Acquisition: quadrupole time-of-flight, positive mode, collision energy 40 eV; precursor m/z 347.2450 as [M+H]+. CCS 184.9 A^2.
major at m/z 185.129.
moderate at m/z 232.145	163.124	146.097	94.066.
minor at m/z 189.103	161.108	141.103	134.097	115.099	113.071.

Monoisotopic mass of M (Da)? 346.2369. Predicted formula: C19H30N4O2. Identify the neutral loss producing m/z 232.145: C6H13NO. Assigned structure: Cc1cccc(C2CCCN2C(=O)NCCN2CCOC(C)(C)C2)n1.
